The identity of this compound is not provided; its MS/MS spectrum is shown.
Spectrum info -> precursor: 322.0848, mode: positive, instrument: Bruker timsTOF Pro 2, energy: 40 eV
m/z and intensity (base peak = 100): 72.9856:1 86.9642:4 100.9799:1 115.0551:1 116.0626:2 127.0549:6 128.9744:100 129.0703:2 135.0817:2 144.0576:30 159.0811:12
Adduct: [M+H]+
Fragments: 159.0811 C11H11O+; 128.9744 C5H2ClO2+; 127.0549 C10H7+
Formula: C16H16ClNO4
Rdbe: 9
Groups: amide; alcohol; methoxy; benzene ring; pyrrolidine; furan; aryl chloride
Smiles: COc1cccc(C2CC(O)CN2C(=O)c2ccoc2Cl)c1
